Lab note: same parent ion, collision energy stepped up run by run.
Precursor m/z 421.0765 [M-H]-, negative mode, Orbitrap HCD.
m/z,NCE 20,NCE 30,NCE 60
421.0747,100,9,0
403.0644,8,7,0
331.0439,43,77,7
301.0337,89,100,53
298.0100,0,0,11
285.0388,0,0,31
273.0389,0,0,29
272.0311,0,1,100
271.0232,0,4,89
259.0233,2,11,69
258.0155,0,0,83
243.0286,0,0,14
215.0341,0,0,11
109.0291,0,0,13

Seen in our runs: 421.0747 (C19H17O11-) tops the low-energy scan, 272.0311 (C14H8O6-) tops the high-energy scan.
fragments: 331.0439 C16H11O8-; 301.0337 C15H9O7-; 298.0100 C15H6O7-; 285.0388 C15H9O6-; 273.0389 C14H9O6-; 272.0311 C14H8O6-; 271.0232 C14H7O6-; 259.0233 C13H7O6-
formula: C19H18O11
smiles: c1c(O)c(O)cc2oc3cc(O)c(C4OC(CO)C(O)C(O)C4O)c(O)c3c(=O)c12
name: Mangiferin
